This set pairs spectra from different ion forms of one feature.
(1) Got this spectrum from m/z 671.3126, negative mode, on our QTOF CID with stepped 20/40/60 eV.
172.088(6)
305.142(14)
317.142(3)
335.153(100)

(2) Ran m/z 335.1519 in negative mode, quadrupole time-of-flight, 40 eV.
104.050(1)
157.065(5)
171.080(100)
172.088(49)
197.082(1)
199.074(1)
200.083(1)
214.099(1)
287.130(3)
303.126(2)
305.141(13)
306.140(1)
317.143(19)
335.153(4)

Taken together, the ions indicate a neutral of 336.1599 from 671.3126 as [2M-H]-, 336.1592 from 335.1519 as [M-H]-.
Formula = C19H20N4O2
Fragments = from the [M-H]- precursor, 317.143 C19H17N4O-, 305.141 C18H17N4O-, 172.088 C10H10N3-
Smiles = CCc1nc(-c2ccc(C(=O)NC(CO)c3ccccc3)cc2)n[nH]1
